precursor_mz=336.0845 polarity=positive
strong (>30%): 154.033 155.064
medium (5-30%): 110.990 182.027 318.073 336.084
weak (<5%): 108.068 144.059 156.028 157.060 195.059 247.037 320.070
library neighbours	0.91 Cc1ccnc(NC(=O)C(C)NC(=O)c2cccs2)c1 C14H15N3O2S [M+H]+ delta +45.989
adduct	[M+H]+
formula	C15H17N3O2S2
fragments	318.073 C15H16N3OS2+; 155.064 C7H11N2S+; 154.033 C7H8NOS+
neutral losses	H2O (water) to 318.073
rdbe	9
groups	amide, thioether, pyridine, thiophene
smiles	CSCc1ccnc(NC(=O)C(C)NC(=O)c2cccs2)c1
instrument	Bruker timsTOF Pro 2
collision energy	20 eV
ccs	180.9
